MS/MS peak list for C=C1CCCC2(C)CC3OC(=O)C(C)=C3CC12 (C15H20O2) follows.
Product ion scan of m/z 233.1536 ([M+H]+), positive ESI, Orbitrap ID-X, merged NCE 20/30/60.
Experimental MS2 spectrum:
91.0540:24[C7H7+] 105.0697:32[C8H9+] 131.0854:22[C10H11+] 151.0754:43[C9H11O2+] 177.0913:29[C11H13O2+] 187.1483:42[C14H19+] 215.1435:31[C15H19O+] 233.1540:100[C15H21O2+]
